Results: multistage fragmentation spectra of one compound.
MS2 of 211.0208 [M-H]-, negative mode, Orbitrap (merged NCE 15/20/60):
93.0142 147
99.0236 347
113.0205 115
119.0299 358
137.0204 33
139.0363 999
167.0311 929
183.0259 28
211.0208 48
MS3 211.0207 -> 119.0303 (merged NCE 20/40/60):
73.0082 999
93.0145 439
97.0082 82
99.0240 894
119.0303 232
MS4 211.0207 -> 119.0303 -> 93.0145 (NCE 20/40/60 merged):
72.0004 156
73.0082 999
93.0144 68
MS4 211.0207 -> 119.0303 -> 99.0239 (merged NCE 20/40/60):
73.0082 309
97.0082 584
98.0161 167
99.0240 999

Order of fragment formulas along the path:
C10H5F2O3- -(C2HFO3)-> C8H4F- -(C2H2)-> C6H2F-
C10H5F2O3- -(C2HFO3)-> C8H4F- -(FH)-> C8H3-
Formula	C10H6F2O3
Smiles	Cc1c(C(=O)O)oc2c(F)cc(F)cc12
